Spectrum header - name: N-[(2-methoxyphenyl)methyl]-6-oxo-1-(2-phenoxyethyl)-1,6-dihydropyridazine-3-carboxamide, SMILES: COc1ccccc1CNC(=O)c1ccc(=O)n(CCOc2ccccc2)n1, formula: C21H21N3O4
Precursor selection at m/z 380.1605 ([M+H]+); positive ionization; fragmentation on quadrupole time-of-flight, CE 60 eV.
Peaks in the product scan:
**dominant [>30%]** 91.0555 [C7H7+]
**intermediate [5-30%]** 93.0710 [C7H9+], 121.0659 [C8H9O+]
**minor [<5%]** 77.0401 [C6H5+]
